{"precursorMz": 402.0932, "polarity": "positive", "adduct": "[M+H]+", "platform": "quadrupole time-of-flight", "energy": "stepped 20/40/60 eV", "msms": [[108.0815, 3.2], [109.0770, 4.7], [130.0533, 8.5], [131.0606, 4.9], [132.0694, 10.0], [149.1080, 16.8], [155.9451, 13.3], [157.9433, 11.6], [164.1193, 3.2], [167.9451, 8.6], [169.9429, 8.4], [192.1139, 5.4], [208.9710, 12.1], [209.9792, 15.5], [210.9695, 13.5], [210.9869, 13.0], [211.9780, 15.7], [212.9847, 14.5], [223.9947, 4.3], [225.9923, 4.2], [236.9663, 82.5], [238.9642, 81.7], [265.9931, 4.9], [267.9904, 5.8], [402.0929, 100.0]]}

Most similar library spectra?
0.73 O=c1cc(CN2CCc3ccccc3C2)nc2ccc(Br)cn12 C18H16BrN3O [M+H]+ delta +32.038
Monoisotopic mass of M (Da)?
401.0851
From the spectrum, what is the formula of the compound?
C18H20BrN5O
Give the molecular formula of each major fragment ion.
236.9663 C9H6BrN2O+, 210.9869 C8H8BrN2+, 209.9792 C8H7BrN2+, 208.9710 C8H6BrN2+, 149.1080 C9H13N2+
Structural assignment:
Cc1nn(C)cc1C1CCCN1C(=O)c1c(C)nc2ccc(Br)cn12
